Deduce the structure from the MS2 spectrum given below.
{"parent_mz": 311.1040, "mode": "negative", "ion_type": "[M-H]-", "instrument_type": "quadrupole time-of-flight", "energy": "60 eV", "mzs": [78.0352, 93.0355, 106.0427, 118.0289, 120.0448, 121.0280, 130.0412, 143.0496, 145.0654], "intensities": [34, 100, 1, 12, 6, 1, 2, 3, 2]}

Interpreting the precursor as [M-H]- gives M = 311.1040 + 1.0073, i.e. 312.1113 Da.
There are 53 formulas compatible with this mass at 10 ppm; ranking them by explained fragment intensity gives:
C17H16N2O4 +0.9 ppm, 100%
C10H16N8O2S -1.3 ppm, 100%
C14H17FN2O5 -2.8 ppm, 100%
Fragment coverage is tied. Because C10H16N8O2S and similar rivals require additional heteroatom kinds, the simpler C17H16N2O4 is chosen (+0.9 ppm; RDBE 11).
Fragment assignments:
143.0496 C10H7O-, loss of C7H8N2O3
120.0448 C7H6NO-, loss of C10H9NO3
118.0289 C7H4NO-, loss of C10H11NO3
93.0355 C6H5O-, loss of C11H10N2O3
78.0352 C5H4N-, loss of C12H11NO4
Proposed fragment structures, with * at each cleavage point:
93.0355 *Oc1ccccc1*
78.0352 *c1ccc(*)nc1
Verdict: O=C(NC1CCCOc2ccccc21)c1ccc(C(=O)O)nc1 (formula C17H16N2O4).
